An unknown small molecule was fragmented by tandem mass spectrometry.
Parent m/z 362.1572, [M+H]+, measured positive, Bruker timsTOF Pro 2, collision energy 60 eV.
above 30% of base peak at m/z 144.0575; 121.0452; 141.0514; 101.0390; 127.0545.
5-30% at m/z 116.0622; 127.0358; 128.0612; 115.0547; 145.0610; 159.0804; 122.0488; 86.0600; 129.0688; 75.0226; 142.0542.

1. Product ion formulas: 141.0514 C8H7F2+, 121.0452 C8H6F+, 101.0390 C8H5+
2. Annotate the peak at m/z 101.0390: C8H5+
3. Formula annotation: C20H21F2NO3
4. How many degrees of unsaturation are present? 10
5. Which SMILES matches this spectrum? COc1cccc(C2CC(O)CN2C(=O)CCc2cc(F)ccc2F)c1
